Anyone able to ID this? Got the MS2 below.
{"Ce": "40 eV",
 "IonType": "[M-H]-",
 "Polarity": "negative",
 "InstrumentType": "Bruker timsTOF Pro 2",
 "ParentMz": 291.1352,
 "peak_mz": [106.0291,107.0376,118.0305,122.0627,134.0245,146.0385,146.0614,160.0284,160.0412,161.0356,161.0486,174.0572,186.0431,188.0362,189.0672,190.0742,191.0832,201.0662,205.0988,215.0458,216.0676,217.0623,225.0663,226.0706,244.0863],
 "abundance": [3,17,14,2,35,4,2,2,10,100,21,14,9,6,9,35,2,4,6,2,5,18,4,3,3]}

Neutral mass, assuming [M-H]-: 291.1352 + 1.0073 = 292.1425 Da.
Formula: C15H20N2O4, +0.6 ppm, RDBE 7 (one of 23 candidates at 10 ppm).
The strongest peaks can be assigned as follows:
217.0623 C11H9N2O3-, loss of C4H10O
190.0742 C10H10N2O2-, loss of C5H9O2
161.0486 C9H7NO2-, loss of C6H12NO2
161.0356 C8H5N2O2-, loss of C7H14O2
118.0305 C7H4NO-, loss of C8H15NO3
Fragments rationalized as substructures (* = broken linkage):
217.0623 *Oc1ccc(NC(*)=O)c(C(=O)NC2CC2)c1
190.0742 *Nc1ccc(O*)cc1C(=O)NC1CC1
161.0486 *CC(=O)Nc1ccc(OC)cc1*
161.0356 *NC(=O)c1cc(OC)ccc1N*
Match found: C15H20N2O4 / COCCC(=O)Nc1ccc(OC)cc1C(=O)NC1CC1
